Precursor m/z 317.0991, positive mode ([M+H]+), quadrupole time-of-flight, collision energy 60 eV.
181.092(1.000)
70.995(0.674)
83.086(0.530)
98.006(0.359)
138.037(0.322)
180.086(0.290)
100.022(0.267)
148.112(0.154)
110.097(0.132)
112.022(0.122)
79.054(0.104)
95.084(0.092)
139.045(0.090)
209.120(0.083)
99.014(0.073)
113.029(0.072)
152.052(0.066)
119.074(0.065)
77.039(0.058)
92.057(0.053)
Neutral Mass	316.0915
Candidate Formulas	C13H20N2O3S2 (+0.9 ppm), C15H15F3O4 (-1.3 ppm), C14H13FN6S (+3.7 ppm), C13H20F4S2 (-7.7 ppm), C11H9FN10O (-8.4 ppm); 65 CHNOPSFCl formulas within 10 ppm
Formula	C13H20N2O3S2
Name	2-[(2-cyclohexyl-1,3-thiazol-4-yl)methanesulfonyl]propanamide
Smiles	CC(C(N)=O)S(=O)(=O)Cc1csc(C2CCCCC2)n1
